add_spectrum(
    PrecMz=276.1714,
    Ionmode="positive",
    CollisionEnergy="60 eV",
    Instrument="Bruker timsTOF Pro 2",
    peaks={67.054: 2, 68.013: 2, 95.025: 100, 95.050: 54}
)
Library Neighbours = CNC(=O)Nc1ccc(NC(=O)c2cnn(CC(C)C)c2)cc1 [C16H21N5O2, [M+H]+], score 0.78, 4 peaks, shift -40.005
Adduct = [M+H]+
Candidate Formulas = C12H22FN3O3 (-1.4 ppm), C15H21N3O2 (+2.7 ppm), C12H25N3O2S (-9.5 ppm); 9 CHNOPSFCl formulas within 10 ppm
Formula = C15H21N3O2
Smiles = Cc1occc1CN(C)C(=O)c1cnn(C(C)(C)C)c1
